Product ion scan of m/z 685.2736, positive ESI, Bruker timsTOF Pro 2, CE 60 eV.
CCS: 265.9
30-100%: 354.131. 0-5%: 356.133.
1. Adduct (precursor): [2M+Na]+
2. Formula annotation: C18H21NO5
3. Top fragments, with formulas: 354.131 C18H21NNaO5+
4. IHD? 9
